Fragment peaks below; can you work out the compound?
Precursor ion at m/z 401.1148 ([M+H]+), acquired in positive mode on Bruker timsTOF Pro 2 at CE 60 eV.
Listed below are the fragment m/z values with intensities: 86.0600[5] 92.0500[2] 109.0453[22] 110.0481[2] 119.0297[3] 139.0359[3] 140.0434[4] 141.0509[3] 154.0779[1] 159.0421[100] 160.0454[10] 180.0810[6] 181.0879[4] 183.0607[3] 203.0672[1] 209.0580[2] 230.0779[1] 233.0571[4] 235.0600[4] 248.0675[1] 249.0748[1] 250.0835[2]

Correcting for [M+H]+, the parent compound comes out at 401.1148 - 1.0073 = 400.1075 Da.
Accurate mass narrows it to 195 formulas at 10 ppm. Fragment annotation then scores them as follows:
C16H14ClFN10 -0.1 ppm, 100%
C18H17ClF4N4 -0.7 ppm, 100%
C16H13F5N6O +1.1 ppm, 100%
C18H19F3N2O3S +1.7 ppm, 100%
C17H18F2N2O7 -1.7 ppm, 100%
Both C18H19F3N2O3S and C16H14ClFN10 annotate the same product ions, yet the formula is C18H19F3N2O3S (+1.7 ppm, RDBE 9).
Which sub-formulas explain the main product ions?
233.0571 C14H8F3+, loss of C4H12N2O3S
180.0810 C13H10N+, loss of C5H10F3NO3S
159.0421 C8H6F3+, loss of C10H14N2O3S
109.0453 C7H6F+, loss of C11H14F2N2O3S
86.0600 C4H8NO+, loss of C14H12F3NO2S
Which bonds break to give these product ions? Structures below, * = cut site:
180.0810 *c1ccc(CNc2cccc(*)c2)cc1
159.0421 *Cc1ccc(C(F)(F)F)cc1
86.0600 *N1CCOCC1
Output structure O=S(=O)(c1cccc(NCc2ccc(C(F)(F)F)cc2)c1)N1CCOCC1, formula C18H19F3N2O3S.
